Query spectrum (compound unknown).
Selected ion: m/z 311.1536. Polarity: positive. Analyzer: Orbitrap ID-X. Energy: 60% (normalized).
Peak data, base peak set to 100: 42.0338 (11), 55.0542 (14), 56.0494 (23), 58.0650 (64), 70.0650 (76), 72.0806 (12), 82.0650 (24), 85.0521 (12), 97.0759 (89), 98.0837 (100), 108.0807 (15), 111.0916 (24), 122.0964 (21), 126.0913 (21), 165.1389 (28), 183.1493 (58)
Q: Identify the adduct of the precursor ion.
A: [M+H]+
Q: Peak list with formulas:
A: 183.1493 C10H19N2O+; 165.1389 C10H17N2+; 111.0916 C6H11N2+; 98.0837 C5H10N2+; 97.0759 C5H9N2+; 82.0650 C5H8N+; 70.0650 C4H8N+; 58.0650 C3H8N+
Q: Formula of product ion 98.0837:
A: C5H10N2+
Q: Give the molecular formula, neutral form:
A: C14H22N4O2S
Q: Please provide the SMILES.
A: O=C(CN1CCN(CC(O)C2CC2)CC1)Nc1nccs1
